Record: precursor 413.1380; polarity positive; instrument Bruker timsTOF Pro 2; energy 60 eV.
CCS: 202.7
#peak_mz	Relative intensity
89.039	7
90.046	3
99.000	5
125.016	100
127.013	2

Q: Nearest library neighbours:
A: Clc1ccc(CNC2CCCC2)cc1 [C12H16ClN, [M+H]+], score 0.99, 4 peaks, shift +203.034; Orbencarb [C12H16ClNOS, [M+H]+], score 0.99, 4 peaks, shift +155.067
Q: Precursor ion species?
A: [M+H]+
Q: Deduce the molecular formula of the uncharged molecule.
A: C21H21ClN4O3
Q: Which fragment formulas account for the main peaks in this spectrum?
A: 125.016 C7H6Cl+; 89.039 C7H5+
Q: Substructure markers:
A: 125.016 = chlorobenzyl
Q: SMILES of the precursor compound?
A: CCCc1nc2c3cc(OC)c(OC)cc3n(Cc3ccc(Cl)cc3)c(=O)n2n1
